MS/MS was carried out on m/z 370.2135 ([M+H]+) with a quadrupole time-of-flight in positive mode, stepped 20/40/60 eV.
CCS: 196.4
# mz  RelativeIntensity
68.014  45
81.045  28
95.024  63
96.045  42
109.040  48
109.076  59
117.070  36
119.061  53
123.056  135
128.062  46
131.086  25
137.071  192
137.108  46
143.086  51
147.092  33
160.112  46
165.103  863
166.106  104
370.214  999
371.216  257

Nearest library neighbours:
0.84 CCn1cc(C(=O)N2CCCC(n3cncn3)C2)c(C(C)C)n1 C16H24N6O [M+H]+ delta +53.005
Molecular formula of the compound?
C21H27N3O3
Tentative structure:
n1(CC)cc(C(=O)N2CCC(C(=O)O)(c3ccccc3)CC2)c(C(C)C)n1
